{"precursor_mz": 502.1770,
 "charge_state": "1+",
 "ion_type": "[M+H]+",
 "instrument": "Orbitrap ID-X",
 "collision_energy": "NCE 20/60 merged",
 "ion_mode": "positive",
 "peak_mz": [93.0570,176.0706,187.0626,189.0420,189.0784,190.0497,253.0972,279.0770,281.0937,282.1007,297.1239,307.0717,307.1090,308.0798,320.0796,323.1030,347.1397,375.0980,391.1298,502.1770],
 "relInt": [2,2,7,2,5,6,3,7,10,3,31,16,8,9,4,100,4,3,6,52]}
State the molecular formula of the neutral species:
C28H24FN3O5
Main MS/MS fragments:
323.1030 C18H15N2O4+, 307.0717 C17H11N2O4+, 297.1239 C17H17N2O3+
Which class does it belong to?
Organooxygen compounds / Ethers
Functional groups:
amide; methoxy; benzene ring; pyridine; aryl fluoride
Assigned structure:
C1(C(=O)Nc2ccc(F)cc2)(C(=O)Nc2ccc(Oc3ccnc4cc(OC)c(OC)cc34)cc2)CC1
Compound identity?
Cabozantinib
